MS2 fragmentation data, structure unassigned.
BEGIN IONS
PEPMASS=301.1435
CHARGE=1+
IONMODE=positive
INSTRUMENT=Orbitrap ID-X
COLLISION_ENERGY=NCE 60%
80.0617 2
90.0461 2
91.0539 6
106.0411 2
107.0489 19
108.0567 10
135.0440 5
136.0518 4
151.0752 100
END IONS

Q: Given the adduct [M+H]+, what is the neutral mass? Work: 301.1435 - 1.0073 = 300.1362 Da.
Accurate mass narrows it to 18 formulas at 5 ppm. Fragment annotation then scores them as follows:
C18H20O4 +0.2 ppm, 100%
C11H20N6O2S -2.1 ppm, 100%
C15H21FO5 -3.6 ppm, 100%
Coverage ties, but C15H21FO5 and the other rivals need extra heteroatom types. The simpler C18H20O4 is right (+0.2 ppm; RDBE 9).
Formulas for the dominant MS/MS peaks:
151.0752 C9H11O2+, loss of C9H10O2
136.0518 C8H8O2+, loss of C10H13O2
135.0440 C8H7O2+, loss of C10H14O2; methylenedioxybenzyl or methoxybenzoyl
108.0567 C7H8O+, loss of C11H13O3
107.0489 C7H7O+, loss of C11H14O3; hydroxybenzyl
91.0539 C7H7+, loss of C11H14O4; benzyl/tropylium
Suggested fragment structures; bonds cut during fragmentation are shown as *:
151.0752 *Cc1ccc(OC)c(OC)c1
135.0440 *C(=O)c1ccc(OC)cc1
108.0567 *c1ccc(OC)cc1
107.0489 *c1ccc(OC)cc1
Pretty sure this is 3-(3,4-dimethoxyphenyl)-1-(4-methoxyphenyl)-1-propanone, C18H20O4, SMILES COc1ccc(C(=O)CCc2ccc(OC)c(OC)c2)cc1.
